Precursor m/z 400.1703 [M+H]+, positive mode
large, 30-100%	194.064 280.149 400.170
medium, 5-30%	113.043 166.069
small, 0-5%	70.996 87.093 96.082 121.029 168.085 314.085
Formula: C21H25N3O3S
Groups: amide; phenol; benzene ring; piperazine; thiazole
Smiles: Cc1nc(C2CCCC2)sc1C(=O)N1CCN(C(=O)c2ccccc2O)CC1
Instrument: Bruker timsTOF Pro 2
Collision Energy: 20/40/60 eV combined
Ccs: 196.4
